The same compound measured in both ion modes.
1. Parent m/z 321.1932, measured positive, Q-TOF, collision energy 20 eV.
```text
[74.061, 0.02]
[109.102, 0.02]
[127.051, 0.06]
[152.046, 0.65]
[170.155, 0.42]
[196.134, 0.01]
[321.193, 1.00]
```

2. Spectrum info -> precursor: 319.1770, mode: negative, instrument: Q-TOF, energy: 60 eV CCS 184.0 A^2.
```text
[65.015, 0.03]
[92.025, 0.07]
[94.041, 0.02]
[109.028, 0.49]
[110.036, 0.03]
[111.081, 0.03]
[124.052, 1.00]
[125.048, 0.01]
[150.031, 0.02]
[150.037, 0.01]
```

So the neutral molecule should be 320.1859 from 321.1932 as [M+H]+, 320.1843 from 319.1770 as [M-H]-.
formula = C16H24N4O3
fragments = from the [M+H]+ precursor, 170.155 C10H20NO+, 152.046 C6H6N3O2+, 127.051 C5H7N2O2+
smiles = COc1nccc(NC(=O)N2CCOC(C3CCCCC3)C2)n1
name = 2-cyclohexyl-N-(2-methoxypyrimidin-4-yl)morpholine-4-carboxamide
